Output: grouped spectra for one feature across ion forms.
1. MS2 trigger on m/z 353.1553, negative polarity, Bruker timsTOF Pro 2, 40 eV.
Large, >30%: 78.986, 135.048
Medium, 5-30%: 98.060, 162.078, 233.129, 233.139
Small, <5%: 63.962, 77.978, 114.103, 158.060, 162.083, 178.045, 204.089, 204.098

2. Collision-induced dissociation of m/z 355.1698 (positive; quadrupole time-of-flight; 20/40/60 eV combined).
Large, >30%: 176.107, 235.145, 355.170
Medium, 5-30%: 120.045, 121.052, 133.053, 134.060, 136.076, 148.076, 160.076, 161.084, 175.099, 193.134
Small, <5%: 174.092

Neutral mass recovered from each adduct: 354.1626 from 353.1553 as [M-H]-, 354.1625 from 355.1698 as [M+H]+.
Formula: C17H26N2O4S
Fragments: from the [M-H]- precursor, 233.129 C13H17N2O2-; 135.048 C5H11O2S-; 98.060 C5H8NO-; 78.986 CH3O2S-; 63.962 O2S-
Smiles: COc1ccccc1N1CCC(NC(=O)CS(=O)(=O)C(C)(C)C)C1
Name: N-[1-(2-methoxyphenyl)pyrrolidin-3-yl]-2-(2-methylpropane-2-sulfonyl)acetamide
